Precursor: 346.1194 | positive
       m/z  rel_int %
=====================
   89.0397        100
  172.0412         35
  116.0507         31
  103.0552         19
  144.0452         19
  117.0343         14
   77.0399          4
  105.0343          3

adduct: [M+H]+
candidate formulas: C20H15N3O3 (+2.3 ppm), C18H20NO4P (-2.5 ppm), C17H19N3O3S (-7.5 ppm); 77 CHNOPSFCl formulas within 10 ppm
formula: C20H15N3O3
groups: amide, benzene ring
smiles: O=C(NCc1ncc(-c2ccccc2)o1)c1ccc(-c2cnco2)cc1
instrument: Bruker timsTOF Pro 2
collision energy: 60 eV
ccs: 190.5
